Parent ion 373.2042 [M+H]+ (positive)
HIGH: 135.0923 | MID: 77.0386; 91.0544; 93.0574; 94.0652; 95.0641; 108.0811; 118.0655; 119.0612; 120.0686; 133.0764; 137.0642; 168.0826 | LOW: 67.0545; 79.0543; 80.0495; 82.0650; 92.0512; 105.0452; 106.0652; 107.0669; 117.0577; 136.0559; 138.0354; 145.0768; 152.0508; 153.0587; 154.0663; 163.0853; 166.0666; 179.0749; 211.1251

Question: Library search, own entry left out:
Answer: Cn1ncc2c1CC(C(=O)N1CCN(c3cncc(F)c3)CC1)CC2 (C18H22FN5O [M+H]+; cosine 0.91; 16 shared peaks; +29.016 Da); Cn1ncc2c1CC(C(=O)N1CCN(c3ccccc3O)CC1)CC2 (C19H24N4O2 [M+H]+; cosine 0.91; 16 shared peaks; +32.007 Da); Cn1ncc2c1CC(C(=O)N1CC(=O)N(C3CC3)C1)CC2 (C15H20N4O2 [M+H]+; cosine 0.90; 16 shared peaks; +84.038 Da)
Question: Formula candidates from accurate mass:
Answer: C20H25FN4O2 (+2.1 ppm), C17H29FN4O2S (-7.0 ppm), C18H33N2O2PS (-8.4 ppm); 63 CHNOPSFCl formulas within 10 ppm
Question: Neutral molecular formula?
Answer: C20H25FN4O2
Question: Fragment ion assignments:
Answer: 168.0826 C9H11FNO+, 137.0642 C8H8FN+, 133.0764 C8H9N2+, 120.0686 C7H8N2+, 108.0811 C7H10N+, 94.0652 C6H8N+, 91.0544 C7H7+, 77.0386 C6H5+
Question: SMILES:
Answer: COc1cc(N2CCN(C(=O)C3CCc4cnn(C)c4C3)CC2)ccc1F
Question: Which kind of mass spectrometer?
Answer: Bruker timsTOF Pro 2
Question: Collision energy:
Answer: 60 eV
Question: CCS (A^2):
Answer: 197.3
